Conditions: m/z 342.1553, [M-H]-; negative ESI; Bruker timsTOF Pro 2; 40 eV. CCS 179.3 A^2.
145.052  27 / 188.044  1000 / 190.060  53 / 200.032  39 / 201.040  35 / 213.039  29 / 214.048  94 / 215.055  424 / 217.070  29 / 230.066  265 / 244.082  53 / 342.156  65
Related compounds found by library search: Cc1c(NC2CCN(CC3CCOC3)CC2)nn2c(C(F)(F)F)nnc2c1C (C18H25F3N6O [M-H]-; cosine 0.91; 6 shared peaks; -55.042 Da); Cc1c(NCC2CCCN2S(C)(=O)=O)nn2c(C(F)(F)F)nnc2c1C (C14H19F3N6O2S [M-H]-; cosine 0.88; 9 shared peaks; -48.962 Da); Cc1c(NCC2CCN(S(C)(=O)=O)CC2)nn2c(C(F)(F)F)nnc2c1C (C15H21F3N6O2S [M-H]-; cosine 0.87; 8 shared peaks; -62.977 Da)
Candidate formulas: C12H30ClN5S2 (-1.6 ppm), C15H20F3N5O (+1.7 ppm), C11H22N9O2P (-2.4 ppm), C13H25N7S2 (+3.8 ppm), C13H26FNO8 (-4.9 ppm); 41 CHNOPSFCl formulas within 10 ppm
Proposed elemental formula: C15H20F3N5O
Fragment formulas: 244.082 C9H9F3N5-; 230.066 C8H7F3N5-; 215.055 C8H6F3N4-; 201.040 C7H4F3N4-
Propose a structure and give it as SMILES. Cc1c(NCC2(O)CCCCC2)nn2c(C(F)(F)F)nnc2c1C
